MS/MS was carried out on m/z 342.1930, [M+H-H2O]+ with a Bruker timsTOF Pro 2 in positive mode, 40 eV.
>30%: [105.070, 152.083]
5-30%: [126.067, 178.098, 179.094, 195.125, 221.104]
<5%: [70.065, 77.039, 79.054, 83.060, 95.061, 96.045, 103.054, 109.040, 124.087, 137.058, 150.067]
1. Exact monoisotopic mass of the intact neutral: 359.1957
2. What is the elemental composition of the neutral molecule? C18H25N5O3
3. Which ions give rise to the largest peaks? 178.098 C9H12N3O+, 152.083 C7H10N3O+, 109.040 C5H5N2O+, 95.061 C5H7N2+
4. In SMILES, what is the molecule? c1cc(C2C(C(=O)N(C)Cc3cc(C)on3)CCC(=O)N2CC)n(C)n1
